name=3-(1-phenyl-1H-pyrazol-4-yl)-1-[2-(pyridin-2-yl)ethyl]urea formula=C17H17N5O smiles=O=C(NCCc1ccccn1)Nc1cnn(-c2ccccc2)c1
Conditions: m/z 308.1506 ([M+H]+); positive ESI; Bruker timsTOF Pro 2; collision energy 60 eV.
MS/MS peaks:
MINOR, up to 5%:
131.0606 / 116.0500 / 93.0574 / 79.0544
MODERATE, 5 to 30%:
104.0498 / 94.0655 / 77.0386
MAJOR, over 30%:
106.0656 / 78.0339
CCS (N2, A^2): 179.2
